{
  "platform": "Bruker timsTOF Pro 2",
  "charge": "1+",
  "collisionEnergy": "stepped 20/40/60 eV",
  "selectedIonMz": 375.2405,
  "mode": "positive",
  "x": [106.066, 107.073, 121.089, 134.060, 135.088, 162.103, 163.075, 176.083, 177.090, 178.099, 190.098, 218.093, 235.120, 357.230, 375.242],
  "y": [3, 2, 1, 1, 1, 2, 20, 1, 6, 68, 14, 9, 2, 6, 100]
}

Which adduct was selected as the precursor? [M+H]+
Neutral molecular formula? C20H30N4O3
Identify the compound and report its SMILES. Cc1cc(C)c2c(OCC(=O)NCC(C)(O)C3CCCCC3)nn(C)c2n1
